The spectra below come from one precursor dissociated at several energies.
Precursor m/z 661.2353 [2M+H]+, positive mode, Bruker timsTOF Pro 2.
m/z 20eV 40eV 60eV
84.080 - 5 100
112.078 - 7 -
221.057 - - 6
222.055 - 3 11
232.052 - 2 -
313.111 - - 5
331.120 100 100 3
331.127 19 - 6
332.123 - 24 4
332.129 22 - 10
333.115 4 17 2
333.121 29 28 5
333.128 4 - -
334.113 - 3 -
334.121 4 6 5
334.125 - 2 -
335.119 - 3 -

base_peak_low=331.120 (C18H20ClN2O2+); base_peak_high=84.080 (C5H10N+)
Q: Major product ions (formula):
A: 331.120 C18H20ClN2O2+; 222.055 C14H8NO2+; 84.080 C5H10N+
Q: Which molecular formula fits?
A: C18H19ClN2O2
Q: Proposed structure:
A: c1cccc(Oc2ccccc2Cl)c1NC(=O)C1CCCNC1
